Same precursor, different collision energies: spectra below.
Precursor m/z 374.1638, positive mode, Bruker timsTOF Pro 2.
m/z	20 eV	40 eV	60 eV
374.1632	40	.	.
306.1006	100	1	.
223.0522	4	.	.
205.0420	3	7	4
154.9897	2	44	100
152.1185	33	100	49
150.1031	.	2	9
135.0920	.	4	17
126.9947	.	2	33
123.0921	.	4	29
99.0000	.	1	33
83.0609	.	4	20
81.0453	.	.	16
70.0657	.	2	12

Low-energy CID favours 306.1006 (C15H17ClN3O2+), whereas high-energy CID favours 154.9897 (C7H4ClO2+).
Q: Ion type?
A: [M+H]+
Q: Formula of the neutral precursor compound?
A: C20H24ClN3O2
Q: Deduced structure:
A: O=C(c1cc(Cl)ccc1OC1CCCC1)N1CCCC(c2ccn[nH]2)C1
